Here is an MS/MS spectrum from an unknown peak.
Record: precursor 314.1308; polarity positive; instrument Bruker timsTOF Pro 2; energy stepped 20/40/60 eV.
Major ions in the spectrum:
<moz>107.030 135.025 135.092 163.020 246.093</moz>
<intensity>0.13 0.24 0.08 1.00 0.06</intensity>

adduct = [M+H]+
formula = C17H16FN3O2
smiles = O=C(c1ccc(F)c2occc12)N1CCCCC1c1cn[nH]c1
